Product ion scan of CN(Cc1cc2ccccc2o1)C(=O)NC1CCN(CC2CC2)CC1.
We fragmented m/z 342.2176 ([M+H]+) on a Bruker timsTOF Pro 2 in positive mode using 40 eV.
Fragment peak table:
mz,intensity
84.0820,12
110.0974,3
127.0874,18
131.0499,100
136.1132,2
138.1287,25
139.0877,17
181.1344,53
